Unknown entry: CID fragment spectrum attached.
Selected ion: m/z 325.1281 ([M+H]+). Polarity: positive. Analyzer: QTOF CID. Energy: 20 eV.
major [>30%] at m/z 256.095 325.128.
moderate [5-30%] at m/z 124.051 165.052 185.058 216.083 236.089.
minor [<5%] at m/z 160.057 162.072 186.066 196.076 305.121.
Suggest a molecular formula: C15H15F3N4O. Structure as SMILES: O=C(CCn1ccnn1)NC1CC1c1ccccc1C(F)(F)F.
